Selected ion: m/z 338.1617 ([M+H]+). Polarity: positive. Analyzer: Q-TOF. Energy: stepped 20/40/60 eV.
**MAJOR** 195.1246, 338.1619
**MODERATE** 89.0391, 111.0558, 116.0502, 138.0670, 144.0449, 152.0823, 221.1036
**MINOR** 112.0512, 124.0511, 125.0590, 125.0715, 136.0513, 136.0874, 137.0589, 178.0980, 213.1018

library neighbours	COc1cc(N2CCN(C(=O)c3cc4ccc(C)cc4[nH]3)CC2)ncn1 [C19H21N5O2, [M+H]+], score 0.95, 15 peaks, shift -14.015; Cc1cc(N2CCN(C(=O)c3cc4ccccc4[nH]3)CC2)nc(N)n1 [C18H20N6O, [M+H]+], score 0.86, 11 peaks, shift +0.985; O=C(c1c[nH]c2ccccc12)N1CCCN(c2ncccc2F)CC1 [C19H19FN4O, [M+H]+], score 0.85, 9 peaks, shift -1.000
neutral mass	337.1539
formula	C18H19N5O2
fragments	195.1246 C9H15N4O+; 152.0823 C7H10N3O+; 144.0449 C9H6NO+
smiles	COc1cc(N2CCN(C(=O)c3cc4ccccc4[nH]3)CC2)ncn1
